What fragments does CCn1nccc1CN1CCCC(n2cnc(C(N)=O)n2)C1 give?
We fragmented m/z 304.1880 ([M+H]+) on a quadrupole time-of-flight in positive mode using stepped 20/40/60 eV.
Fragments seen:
**abundant (> 30 %)** 81.0450	109.0766
**less abundant (5–30 %)** 84.0813	192.1500	304.1890
**low abundance (≤ 5 %)** 96.0811
